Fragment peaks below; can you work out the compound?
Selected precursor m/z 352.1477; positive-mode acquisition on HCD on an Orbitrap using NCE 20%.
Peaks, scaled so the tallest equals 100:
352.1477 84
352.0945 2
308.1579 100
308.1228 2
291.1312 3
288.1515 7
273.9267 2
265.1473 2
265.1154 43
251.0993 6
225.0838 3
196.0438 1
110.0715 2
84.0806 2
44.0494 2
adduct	[M+H]+
neutral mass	351.1394
precursor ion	C17H20F2N3O3+
fragments	308.1579 C16H20F2N3O+; 265.1154 C14H15F2N2O+; 251.0993 C13H13F2N2O+
neutral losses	CO2 (carbon dioxide) to 308.1579
formula	C17H19F2N3O3
rdbe	9
class	Quinoline carboxylic acids
groups	carboxylic acid, secondary amine, aniline nitrogen, benzene ring, pyridine, piperazine, aryl fluoride
smiles	CCn1cc(C(=O)O)c(=O)c2cc(F)c(N3CCNC(C)C3)c(F)c21
name	lomefloxacin
